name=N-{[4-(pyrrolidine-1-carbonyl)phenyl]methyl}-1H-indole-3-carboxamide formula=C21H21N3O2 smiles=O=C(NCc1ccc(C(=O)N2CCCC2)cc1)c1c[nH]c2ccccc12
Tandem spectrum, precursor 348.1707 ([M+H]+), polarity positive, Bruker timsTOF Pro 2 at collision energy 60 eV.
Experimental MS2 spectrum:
#ProductMz  rel. int.
89.0386  13.2
90.0465  28.5
91.0544  100.0
116.0499  17.7
118.0416  31.6
118.0654  21.7
144.0449  54.2
160.1124  81.8
